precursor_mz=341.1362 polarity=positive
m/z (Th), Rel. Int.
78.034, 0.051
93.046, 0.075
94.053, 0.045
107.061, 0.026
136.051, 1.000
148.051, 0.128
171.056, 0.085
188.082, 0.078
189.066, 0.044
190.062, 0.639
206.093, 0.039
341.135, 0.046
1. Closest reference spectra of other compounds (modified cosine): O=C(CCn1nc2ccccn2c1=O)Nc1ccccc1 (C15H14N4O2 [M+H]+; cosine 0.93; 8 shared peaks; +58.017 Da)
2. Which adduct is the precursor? [M+H]+
3. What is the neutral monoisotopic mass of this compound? 340.1284
4. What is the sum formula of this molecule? C16H16N6O3
5. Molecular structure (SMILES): NC(=O)Nc1ccc(NC(=O)CCn2nc3ccccn3c2=O)cc1
6. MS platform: Bruker timsTOF Pro 2
7. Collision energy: stepped 20/40/60 eV
8. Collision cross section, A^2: 185.5
